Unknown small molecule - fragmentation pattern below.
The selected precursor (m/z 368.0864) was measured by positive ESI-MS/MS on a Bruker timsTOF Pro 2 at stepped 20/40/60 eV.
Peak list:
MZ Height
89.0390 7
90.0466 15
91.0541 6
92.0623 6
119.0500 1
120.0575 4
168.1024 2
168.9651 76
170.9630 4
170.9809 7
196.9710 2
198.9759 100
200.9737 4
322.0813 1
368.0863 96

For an [M+H]+ ion, the uncharged species has mass 368.0864 - 1.0073 = 367.0791 Da.
Elemental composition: C17H22BrNO3, +2.2 ppm, RDBE 7.
Annotated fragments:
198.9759 C8H8BrO+, loss of C9H15NO2
170.9809 C7H8Br+, loss of C10H15NO3
168.9651 C7H6Br+, loss of C10H17NO3
90.0466 C7H6+, loss of C10H17BrNO3
89.0390 C7H5+, loss of C10H18BrNO3
Substructure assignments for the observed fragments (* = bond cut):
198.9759 *Cc1cc(Br)ccc1OC
170.9809 *Cc1cc(Br)ccc1*
168.9651 *Cc1cc(Br)ccc1*
Record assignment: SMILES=C1CCCC2CC(C(=O)O)N(Cc3cc(Br)ccc3OC)C12; formula=C17H22BrNO3
